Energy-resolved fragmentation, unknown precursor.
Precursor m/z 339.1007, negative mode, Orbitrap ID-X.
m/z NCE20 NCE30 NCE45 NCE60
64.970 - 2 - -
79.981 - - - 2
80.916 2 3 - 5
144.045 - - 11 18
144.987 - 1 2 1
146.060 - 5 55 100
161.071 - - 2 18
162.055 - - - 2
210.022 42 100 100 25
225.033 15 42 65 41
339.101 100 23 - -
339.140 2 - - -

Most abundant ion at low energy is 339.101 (C15H19N2O5S-); at high energy it is 146.060 (C9H8NO-).
{"adduct": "[M-H]-", "fragments": "225.033 C9H9N2O3S-; 210.022 C9H8NO3S-; 146.060 C9H8NO-; 144.045 C9H6NO-", "formula": "C15H20N2O5S", "smiles": "CCCCC(NS(=O)(=O)c1ccc2c(c1)CCC(=O)N2)C(=O)O"}
